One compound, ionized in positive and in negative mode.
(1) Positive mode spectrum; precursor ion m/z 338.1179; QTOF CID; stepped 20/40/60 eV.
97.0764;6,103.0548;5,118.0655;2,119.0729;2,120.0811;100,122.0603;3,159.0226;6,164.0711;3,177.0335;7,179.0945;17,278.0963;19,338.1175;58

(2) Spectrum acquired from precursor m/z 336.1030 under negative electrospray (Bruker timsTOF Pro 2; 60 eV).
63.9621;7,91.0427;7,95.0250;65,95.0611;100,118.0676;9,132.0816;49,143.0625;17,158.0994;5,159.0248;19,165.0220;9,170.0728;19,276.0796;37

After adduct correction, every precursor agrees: 337.1106 from 338.1179 as [M+H]+; 337.1103 from 336.1030 as [M-H]-.
FORMULA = C15H19N3O4S
FRAGMENTS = from the [M-H]- precursor, 276.0796 C13H14N3O2S-; 132.0816 C9H10N-; 118.0676 C8H8N-; 95.0611 C5H7N2-; 91.0427 C6H5N-
SMILES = Cc1nc(S(=O)(=O)Nc2ccc(C(C)CC(=O)O)cc2)cn1C
